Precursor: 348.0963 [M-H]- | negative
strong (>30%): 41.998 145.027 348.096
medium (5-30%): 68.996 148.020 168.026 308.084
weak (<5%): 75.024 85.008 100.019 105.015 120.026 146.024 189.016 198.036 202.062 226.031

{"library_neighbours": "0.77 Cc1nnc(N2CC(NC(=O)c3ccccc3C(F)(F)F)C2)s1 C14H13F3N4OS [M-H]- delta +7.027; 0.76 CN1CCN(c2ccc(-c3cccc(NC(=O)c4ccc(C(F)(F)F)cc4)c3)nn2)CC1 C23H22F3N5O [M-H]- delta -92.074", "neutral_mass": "349.1038", "candidate_formulas": "C11H16FN5O7 (+0.6 ppm), C17H14F3N3O2 (-0.7 ppm), C10H11F4N9O (+3.7 ppm), C9H21FN3O8P (-4.2 ppm); 45 CHNOPSFCl formulas within 5 ppm", "formula": "C17H14F3N3O2", "fragments": "308.084 C17H11FN3O2-; 148.020 C8H3FNO-; 145.027 C7H4F3-; 68.996 CF3-; 41.998 CNO-", "rdbe": "11", "smiles": "Cn1nccc1-c1ccc(CNC(=O)c2ccccc2C(F)(F)F)o1", "instrument": "Orbitrap ID-X, MSn scans merged into one pseudo-MS2", "collision_energy": "stepped or merged NCE 20/30/40/60"}
